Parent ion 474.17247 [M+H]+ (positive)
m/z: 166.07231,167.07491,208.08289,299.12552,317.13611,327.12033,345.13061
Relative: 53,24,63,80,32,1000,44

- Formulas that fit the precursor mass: C21H30ClFN3O4P (+1.2 ppm), C20H23N7O7 (-1.5 ppm), C12H28Cl2F3N9O3 (+1.6 ppm), C21H32NO7PS (+3.1 ppm), C14H32F4N5O2PS2 (-4.1 ppm); 132 CHNOPSFCl formulas within 5 ppm
- Write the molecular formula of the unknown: C20H23N7O7
- Can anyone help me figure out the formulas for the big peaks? 327.12033 C15H15N6O3+, 299.12552 C14H15N6O2+, 208.08289 C8H10N5O2+
- Count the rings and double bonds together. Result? 13
- Which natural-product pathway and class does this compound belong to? Alkaloids / Pseudoalkaloids / pteridine alkaloids
- Structure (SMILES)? Nc1nc(=O)c2c([nH]1)NCC(CNc1ccc(C(=O)NC(CCC(=O)O)C(=O)O)cc1)N2C=O
- Name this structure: Calcium levofolinate
- Isolated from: Homo sapiens
- MS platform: Orbitrap ID-X
- Energy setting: 30% (normalized)
